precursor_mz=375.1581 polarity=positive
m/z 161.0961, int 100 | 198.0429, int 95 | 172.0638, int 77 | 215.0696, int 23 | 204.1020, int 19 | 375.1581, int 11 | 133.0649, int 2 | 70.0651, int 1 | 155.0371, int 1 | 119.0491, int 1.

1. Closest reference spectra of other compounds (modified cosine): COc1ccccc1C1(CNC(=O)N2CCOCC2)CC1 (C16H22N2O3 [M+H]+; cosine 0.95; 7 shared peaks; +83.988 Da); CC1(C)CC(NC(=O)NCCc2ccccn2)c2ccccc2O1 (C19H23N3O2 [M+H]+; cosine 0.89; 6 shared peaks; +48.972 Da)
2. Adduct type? [M+H]+
3. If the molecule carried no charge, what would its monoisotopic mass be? 374.1510
4. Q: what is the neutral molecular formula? C19H23ClN4O2
5. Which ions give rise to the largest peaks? 215.0696 C8H12ClN4O+, 204.1020 C12H14NO2+, 198.0429 C8H9ClN3O+, 172.0638 C7H11ClN3+, 161.0961 C11H13O+
6. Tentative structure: COc1ccccc1C1(CNC(=O)N2CCC(n3cc(Cl)cn3)C2)CC1
7. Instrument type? Orbitrap ID-X
8. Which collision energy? NCE 20
